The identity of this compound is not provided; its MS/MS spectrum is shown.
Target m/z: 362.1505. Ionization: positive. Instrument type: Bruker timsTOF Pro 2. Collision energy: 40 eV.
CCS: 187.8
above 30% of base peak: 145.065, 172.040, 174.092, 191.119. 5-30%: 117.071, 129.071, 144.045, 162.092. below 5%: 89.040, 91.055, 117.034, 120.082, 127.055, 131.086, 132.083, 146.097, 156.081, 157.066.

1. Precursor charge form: [M+H]+
2. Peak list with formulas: 191.119 C11H15N2O+, 174.092 C11H12NO+, 172.040 C10H6NO2+, 162.092 C10H12NO+, 145.065 C10H9O+, 144.045 C9H6NO+, 129.071 C10H9+, 117.071 C9H9+
3. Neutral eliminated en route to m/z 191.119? C10H5NO2
4. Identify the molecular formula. C21H19N3O3
5. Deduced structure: NC(=O)C1CN(C(=O)c2c[nH]c(=O)c3ccccc23)CC1c1ccccc1
